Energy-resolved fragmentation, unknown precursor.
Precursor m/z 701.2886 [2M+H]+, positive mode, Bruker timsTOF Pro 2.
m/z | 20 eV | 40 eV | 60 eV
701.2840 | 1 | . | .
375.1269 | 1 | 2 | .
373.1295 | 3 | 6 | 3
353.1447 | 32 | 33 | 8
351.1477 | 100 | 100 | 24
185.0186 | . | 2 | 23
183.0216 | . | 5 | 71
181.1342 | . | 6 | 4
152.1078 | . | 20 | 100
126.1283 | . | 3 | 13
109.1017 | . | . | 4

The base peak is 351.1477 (C18H24ClN2O3+) when the collision energy is low and 152.1078 (C9H14NO+) when it is high.
fragments: 351.1477 C18H24ClN2O3+, 183.0216 C9H8ClO2+, 152.1078 C9H14NO+, 126.1283 C8H16N+
formula: C18H23ClN2O3
smiles: O=C(NCc1cc(Cl)c2c(c1)OCCO2)N1CCC2(CCCC2)C1
